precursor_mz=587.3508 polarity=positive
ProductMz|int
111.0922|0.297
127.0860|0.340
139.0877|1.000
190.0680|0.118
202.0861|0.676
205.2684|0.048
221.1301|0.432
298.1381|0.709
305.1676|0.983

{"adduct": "[2M+Na]+", "formula": "C12H22N6O2", "smiles": "CC1CCC(O)CN1C(=O)NCc1nnc(N(C)C)[nH]1", "instrument": "Bruker timsTOF Pro 2", "collision_energy": "60 eV", "ccs": "229.3"}
